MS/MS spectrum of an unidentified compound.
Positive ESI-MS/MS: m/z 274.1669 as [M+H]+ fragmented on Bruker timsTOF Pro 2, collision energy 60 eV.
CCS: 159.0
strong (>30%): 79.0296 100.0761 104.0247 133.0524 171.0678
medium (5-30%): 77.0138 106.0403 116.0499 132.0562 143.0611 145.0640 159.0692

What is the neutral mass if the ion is [M+H]+? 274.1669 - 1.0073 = 273.1596 Da.
Even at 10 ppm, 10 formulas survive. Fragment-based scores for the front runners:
C11H20FN5O2 -1.8 ppm, 56%
C14H19N5O +2.4 ppm, 100%
C12H24N3O2P -3.6 ppm, 67%
C13H24ClN3O -4.3 ppm, 45%
With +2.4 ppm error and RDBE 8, C14H19N5O fits the fragments better than the alternatives.
Main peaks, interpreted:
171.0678 C9H7N4+, loss of C5H13NO
133.0524 C6H5N4+, loss of C8H15NO
104.0247 C5H2N3+, loss of C9H18N2O
100.0761 C5H10NO+, loss of C9H10N4; methylene-morpholinium
79.0296 C4H3N2+, loss of C10H17N3O
Output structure N1(CC2CCN(c3nccnc3C#N)C2)CCOCC1, formula C14H19N5O.
